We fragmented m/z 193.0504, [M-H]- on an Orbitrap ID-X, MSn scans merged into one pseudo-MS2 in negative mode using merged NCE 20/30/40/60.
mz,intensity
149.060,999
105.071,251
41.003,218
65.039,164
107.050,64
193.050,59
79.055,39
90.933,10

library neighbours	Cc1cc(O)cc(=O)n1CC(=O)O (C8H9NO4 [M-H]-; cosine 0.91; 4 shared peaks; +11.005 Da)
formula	C10H10O4
neutral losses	CO2 (carbon dioxide) to 149.060
smiles	O=C(O)CC1COc2cc(O)ccc21
